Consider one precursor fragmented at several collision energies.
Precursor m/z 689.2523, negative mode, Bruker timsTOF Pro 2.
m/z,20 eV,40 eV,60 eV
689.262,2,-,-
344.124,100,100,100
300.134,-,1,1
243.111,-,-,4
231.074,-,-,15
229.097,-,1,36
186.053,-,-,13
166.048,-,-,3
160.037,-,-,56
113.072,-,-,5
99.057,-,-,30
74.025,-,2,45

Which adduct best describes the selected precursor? [2M-H]-. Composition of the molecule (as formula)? C15H18F3N3O3. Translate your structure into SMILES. O=C(O)CNC(=O)CN1CCN(c2ccc(C(F)(F)F)cc2)CC1.
